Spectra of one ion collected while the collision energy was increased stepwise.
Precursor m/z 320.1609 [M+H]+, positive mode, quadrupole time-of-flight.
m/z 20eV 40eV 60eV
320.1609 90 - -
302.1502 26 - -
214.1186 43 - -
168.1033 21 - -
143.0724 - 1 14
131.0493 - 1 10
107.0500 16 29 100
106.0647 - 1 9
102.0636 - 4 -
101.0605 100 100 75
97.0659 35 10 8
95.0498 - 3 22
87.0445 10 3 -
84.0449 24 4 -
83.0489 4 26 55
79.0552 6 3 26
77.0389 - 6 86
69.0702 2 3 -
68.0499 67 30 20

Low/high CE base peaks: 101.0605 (C5H9O2+) / 107.0500 (C7H7O+).
FRAGMENTS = 302.1502 C16H20N3O3+, 214.1186 C9H16N3O3+, 107.0500 C7H7O+, 101.0605 C5H9O2+, 97.0659 C6H9O+, 95.0498 C6H7O+, 87.0445 C4H7O2+, 83.0489 C5H7O+
FORMULA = C16H21N3O4
SMILES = OCc1ccc(OCc2cn(CC3(O)CCCOC3)nn2)cc1
